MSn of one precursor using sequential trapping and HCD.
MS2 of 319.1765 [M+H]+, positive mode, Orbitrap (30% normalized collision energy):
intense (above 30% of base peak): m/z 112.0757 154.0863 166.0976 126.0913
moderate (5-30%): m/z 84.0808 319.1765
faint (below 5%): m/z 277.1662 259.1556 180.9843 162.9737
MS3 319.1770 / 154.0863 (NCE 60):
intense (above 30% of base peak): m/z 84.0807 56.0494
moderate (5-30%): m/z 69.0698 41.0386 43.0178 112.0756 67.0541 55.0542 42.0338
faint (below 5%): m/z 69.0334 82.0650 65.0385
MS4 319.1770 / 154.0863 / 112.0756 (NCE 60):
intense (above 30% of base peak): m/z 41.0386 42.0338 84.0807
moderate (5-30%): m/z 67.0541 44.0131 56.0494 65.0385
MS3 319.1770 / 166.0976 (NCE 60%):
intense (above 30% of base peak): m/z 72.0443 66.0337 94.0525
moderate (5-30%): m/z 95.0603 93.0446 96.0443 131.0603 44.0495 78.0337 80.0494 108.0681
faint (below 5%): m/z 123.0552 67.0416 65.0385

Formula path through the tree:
C16H23N4O3+, minus C8H11N3O gives C8H12NO2+, minus C2H2O gives C6H10NO+
C16H23N4O3+, minus C8H11NO2 gives C8H12N3O+
Determine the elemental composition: C16H22N4O3. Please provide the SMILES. CC(=O)N1CCCC(C(=O)Nc2cc(C(=O)N(C)C)ccn2)C1.
